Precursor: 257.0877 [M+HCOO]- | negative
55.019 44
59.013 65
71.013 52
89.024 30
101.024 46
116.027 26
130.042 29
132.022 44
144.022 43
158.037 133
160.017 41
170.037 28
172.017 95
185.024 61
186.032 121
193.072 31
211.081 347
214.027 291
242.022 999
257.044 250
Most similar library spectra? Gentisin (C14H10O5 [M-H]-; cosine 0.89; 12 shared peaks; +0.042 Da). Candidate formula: C7H16O7. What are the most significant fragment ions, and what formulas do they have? 211.081 C7H15O7-, 193.072 C7H13O6-, 101.024 C4H5O3-, 89.024 C3H5O3-, 71.013 C3H3O2-, 59.013 C2H3O2-, 55.019 C3H3O-. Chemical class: Organic oxygen compounds > Organooxygen compounds. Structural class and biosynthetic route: Carbohydrates > Saccharides > Monosaccharides. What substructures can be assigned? alcohol. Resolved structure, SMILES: OCC(O)C(O)C(O)C(O)C(O)CO. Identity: Perseitol. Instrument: Orbitrap ID-X, MSn scans merged into one pseudo-MS2. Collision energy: NCE 20/40/45/60 merged.
